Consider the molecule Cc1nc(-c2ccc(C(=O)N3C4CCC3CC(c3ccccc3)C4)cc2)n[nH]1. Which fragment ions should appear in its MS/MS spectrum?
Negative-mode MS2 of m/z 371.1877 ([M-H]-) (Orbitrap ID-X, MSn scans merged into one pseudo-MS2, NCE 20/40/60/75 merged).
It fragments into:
Tall, over 30%: 41.003 91.019 115.030 160.052 371.188
Medium, 5 to 30%: 49.008 64.019 114.035 128.051 157.064 158.072 171.080
Short, up to 5%: 88.019 132.046 142.041 315.125
